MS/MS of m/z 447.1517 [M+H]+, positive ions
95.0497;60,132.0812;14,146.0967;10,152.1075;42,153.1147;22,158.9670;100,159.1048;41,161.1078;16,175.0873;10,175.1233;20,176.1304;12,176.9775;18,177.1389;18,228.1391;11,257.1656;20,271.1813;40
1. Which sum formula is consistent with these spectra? C23H27ClN2O3S
2. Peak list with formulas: 271.1813 C17H23N2O+; 159.1048 C11H13N+; 158.9670 C6H4ClOS+; 152.1075 C9H14NO+; 95.0497 C6H7O+
3. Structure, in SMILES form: O=C(N1CCCN(c2ccccc2)CC1)C1(S(=O)(=O)c2ccc(Cl)cc2)CCCC1
4. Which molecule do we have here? 1-[1-(4-chlorobenzenesulfonyl)cyclopentanecarbonyl]-4-phenyl-1,4-diazepane
5. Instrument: Bruker timsTOF Pro 2
6. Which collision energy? 40 eV
7. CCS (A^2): 200.8
